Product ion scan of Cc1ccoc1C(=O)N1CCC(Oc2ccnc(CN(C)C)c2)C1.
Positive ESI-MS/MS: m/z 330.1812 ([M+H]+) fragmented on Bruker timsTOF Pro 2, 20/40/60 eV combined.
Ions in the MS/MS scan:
**s [> 30 %]** 109.029 153.103 330.182
**m [5–30 %]** 96.045 178.087
**w [≤ 5 %]** 81.033 108.045 151.087
CCS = 169.7
